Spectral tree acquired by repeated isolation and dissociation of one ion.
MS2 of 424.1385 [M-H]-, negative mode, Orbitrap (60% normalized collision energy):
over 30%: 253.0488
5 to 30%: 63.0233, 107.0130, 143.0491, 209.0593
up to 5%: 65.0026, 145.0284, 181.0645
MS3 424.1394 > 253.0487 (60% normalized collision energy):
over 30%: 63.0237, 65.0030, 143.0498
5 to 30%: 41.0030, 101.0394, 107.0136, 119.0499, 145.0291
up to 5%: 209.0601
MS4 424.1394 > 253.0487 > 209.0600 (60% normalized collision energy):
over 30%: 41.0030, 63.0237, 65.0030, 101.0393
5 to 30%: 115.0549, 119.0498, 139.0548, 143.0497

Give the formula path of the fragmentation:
C23H22NO7- -(C8H13NO3)-> C15H9O4- -(CO2)-> C14H9O2-
Determine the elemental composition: C23H23NO7
What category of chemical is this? Phenylpropanoids and polyketides > Flavonoids > Flavones
Molecular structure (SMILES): CC(C)CC(NC(=O)COc1cc(O)c2c(=O)cc(-c3ccccc3)oc2c1)C(=O)O
